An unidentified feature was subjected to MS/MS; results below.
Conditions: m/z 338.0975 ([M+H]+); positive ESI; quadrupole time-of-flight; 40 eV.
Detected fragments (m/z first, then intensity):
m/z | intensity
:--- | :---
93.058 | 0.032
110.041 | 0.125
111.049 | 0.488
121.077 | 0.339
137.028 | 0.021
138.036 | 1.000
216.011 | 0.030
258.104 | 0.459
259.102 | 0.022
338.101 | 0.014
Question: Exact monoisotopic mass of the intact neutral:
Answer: 337.0896
Question: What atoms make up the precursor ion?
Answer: C15H17FN3O3S+
Question: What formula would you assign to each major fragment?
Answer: 258.104 C14H13FN3O+; 138.036 C7H5FNO+; 110.041 C6H5FN+; 93.058 C6H7N+
Question: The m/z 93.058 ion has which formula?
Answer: C6H7N+
Question: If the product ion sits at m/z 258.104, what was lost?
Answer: CH4O2S
Question: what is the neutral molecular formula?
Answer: C15H16FN3O3S
Question: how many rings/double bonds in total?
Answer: 9
Question: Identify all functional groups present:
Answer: amide; aniline nitrogen; sulfonamide; benzene ring; pyridine; aryl fluoride
Question: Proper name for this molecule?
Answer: 4-fluoro-3-methanesulfonamido-N-methyl-N-[(pyridin-4-yl)methyl]benzamide
Question: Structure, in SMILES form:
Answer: CN(Cc1ccncc1)C(=O)c1ccc(F)c(NS(C)(=O)=O)c1
